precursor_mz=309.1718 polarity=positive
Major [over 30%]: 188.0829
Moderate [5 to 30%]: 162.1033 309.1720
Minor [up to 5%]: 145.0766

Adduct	[M+H]+
Neutral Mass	308.1637
Formula	C18H20N4O
Fragments	188.0829 C10H10N3O+; 162.1033 C9H12N3+
Rdbe	11
Groups	urea; benzene ring; pyridine; imidazole
Smiles	CC(NC(=O)NCCc1cn2ccccc2n1)c1ccccc1
Instrument	Bruker timsTOF Pro 2
Collision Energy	20 eV
Ccs	174.6
